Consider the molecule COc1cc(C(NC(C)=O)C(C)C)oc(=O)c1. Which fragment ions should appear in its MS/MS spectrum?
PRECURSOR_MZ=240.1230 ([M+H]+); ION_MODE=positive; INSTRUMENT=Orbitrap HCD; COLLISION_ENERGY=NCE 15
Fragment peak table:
msms = [(125.023,78,"C6H5O3+"),(137.096,28,"C9H13O+"),(156.066,43,"C7H10NO3+"),(181.086,72,"C10H13O3+"),(198.077,67,"C9H12NO4+"),(198.113,1000,"C10H16NO3+"),(240.123,57,"C12H18NO4+")]
